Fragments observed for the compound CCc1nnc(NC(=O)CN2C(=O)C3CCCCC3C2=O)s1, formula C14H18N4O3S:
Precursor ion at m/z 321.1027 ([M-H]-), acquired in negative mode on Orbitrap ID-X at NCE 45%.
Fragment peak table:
short (≤ 5 %): m/z 321.1034 [C14H17N4O3S-]; 149.0607 [C9H9O2-]; 41.0142 [CHN2-]; 57.9754
medium (5–30 %): m/z 128.0288 [C4H6N3S-]; 192.0667 [C10H10NO3-]; 152.0719 [C8H10NO2-]
tall (> 30 %): m/z 234.0887
